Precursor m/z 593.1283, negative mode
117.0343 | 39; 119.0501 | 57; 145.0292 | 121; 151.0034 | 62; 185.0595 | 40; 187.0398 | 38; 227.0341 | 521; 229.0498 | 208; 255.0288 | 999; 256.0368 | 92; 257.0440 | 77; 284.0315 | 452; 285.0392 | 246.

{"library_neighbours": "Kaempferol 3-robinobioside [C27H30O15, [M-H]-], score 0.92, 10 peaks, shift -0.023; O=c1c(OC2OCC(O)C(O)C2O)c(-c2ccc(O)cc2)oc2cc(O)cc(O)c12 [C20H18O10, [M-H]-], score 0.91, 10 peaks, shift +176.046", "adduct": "[M-H]-", "formula": "C30H26O13", "fragments": "285.0392 C15H9O6-; 284.0315 C15H8O6-; 255.0288 C14H7O5-; 229.0498 C13H9O4-; 227.0341 C13H7O4-", "np_class": "Shikimates and Phenylpropanoids / Flavonoids", "groups": "ester, phenol, alcohol, glycoside, benzene ring", "smiles": "O=C(C=Cc1ccc(O)cc1)OCC1OC(Oc2c(-c3ccc(O)cc3)oc3cc(O)cc(O)c3c2=O)C(O)C(O)C1O", "name": "Tiliroside", "reported_from": "Quercus ilex, Phlomoides spectabilis, Pteridium aquilinum, among others", "instrument": "Orbitrap ID-X", "collision_energy": "60% (normalized)"}
